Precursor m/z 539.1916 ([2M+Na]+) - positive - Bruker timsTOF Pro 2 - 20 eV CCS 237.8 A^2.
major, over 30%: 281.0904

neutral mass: 258.1004
formula: C14H14N2O3
rdbe: 9
